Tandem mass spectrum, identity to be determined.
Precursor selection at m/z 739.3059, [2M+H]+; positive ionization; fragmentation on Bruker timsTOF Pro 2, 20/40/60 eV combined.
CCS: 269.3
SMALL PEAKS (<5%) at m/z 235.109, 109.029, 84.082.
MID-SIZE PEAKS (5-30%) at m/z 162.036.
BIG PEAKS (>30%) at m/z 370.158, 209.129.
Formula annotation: C20H20FN3O3
Which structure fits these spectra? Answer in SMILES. Cc1occc1C(=O)NC1CCN(C(=O)c2c[nH]c3cc(F)ccc23)CC1
